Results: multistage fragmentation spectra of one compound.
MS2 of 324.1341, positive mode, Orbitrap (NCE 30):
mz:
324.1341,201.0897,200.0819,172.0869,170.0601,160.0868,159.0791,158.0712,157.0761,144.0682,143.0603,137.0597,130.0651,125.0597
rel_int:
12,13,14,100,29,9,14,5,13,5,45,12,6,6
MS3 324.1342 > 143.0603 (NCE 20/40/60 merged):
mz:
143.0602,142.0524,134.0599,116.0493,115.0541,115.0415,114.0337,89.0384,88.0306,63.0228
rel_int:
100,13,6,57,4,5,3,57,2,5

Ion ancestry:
C18H18N3O3+ -(C9H11NO3)-> C9H7N2+
Question: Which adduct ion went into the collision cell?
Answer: [M+H]+
Question: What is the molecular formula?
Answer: C18H17N3O3
Question: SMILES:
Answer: COc1ccccc1OCC(=O)NN=Cc1c[nH]c2ccccc12
Question: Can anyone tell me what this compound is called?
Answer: N'-[(E)-1H-indol-3-ylmethylidene]-2-(2-methoxyphenoxy)acetohydrazide
